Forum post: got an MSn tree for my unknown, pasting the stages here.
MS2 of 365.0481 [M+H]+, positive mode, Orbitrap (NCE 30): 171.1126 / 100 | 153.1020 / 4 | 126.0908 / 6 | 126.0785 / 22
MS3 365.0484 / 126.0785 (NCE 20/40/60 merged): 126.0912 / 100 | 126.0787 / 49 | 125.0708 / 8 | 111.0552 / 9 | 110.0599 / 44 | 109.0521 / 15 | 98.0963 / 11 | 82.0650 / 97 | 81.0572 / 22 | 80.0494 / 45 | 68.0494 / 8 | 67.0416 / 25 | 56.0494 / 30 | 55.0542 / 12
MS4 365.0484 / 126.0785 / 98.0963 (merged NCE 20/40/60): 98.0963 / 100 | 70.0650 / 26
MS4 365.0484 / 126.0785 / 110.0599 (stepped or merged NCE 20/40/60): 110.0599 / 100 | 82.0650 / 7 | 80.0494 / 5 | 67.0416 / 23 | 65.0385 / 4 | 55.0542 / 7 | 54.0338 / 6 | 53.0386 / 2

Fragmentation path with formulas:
C14H19Cl2N2O3S+, minus C8H9Cl2O2S gives C6H10N2O+, minus H2N gives C6H8NO+
Q: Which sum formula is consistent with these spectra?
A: C14H18Cl2N2O3S
Q: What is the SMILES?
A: NC(=O)C1(O)CCCN(CC[S+]([O-])c2cc(Cl)ccc2Cl)C1
Q: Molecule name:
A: 1-[2-(2,5-dichlorobenzenesulfinyl)ethyl]-3-hydroxypiperidine-3-carboxamide
